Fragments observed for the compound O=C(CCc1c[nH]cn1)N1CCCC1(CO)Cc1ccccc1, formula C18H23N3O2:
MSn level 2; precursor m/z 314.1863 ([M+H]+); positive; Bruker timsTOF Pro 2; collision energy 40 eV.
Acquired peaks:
DOMINANT [above 30% of base peak]: 174.128 [C12H16N+]; 123.056 [C6H7N2O+]; 95.061 [C5H7N2+]; 91.055 [C7H7+]; 81.045 [C4H5N2+]
INTERMEDIATE [5-30%]: 296.176 [C18H22N3O+]; 216.139 [C14H18NO+]; 192.138 [C12H18NO+]; 157.102 [C12H13+]; 129.070 [C10H9+]; 83.073 [C5H9N+]; 82.066 [C5H8N+]
MINOR [below 5%]: 146.097 [C10H12N+]; 131.086 [C10H11+]; 115.055 [C9H7+]; 96.081 [C6H10N+]; 68.050 [C4H6N+]
Ion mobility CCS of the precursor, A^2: 175.9
